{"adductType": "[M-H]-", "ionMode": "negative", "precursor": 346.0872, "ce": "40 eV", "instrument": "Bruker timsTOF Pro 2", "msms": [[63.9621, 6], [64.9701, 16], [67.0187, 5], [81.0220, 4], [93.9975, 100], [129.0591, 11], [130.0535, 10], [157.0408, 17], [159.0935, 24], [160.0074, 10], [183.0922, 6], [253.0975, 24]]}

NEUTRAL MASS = 347.0940
PRECURSOR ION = C16H16N3O4S-
FRAGMENTS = 253.0975 C15H13N2O2-, 160.0074 C5H6NO3S-, 159.0935 C10H11N2-, 157.0408 C9H5N2O-, 130.0535 C8H6N2-, 129.0591 C9H7N-, 93.9975 CH4NO2S-, 64.9701 HO2S-
FORMULA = C16H17N3O4S
RDBE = 10
GROUPS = amide, sulfonamide, benzene ring, indole, furan
SMILES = CCn1ccc2ccc(NC(=O)c3coc(S(=O)(=O)NC)c3)cc21
NAME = N-(1-ethyl-1H-indol-6-yl)-5-(methylsulfamoyl)furan-3-carboxamide
